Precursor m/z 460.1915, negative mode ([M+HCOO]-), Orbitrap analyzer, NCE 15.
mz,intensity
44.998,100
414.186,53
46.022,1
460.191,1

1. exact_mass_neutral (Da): 415.1930
2. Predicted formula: C22H29N3O3S
3. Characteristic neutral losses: CH2O2 (formic acid from the adduct) to 414.186
4. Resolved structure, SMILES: Cc1cc(C)c(S(=O)(=O)N2CCC(C(=O)NCc3ccc(C)nc3)CC2)c(C)c1
